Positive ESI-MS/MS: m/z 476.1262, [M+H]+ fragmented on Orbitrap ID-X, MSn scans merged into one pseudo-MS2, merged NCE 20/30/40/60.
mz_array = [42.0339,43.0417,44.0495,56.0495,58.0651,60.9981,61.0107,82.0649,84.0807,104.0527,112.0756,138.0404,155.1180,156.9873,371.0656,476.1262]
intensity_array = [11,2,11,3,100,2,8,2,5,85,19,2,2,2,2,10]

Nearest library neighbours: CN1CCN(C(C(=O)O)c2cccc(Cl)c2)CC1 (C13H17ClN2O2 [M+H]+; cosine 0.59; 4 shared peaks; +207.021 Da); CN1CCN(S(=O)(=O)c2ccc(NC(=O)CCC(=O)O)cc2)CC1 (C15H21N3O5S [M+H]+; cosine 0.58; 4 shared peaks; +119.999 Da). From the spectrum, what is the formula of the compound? C20H30ClN3O2S3. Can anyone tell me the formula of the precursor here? C20H31ClN3O2S3+. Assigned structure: CN(C)CCSSCCNC(=O)C1CCN(C(=O)CSc2ccc(Cl)cc2)CC1. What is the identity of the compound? 6H05.
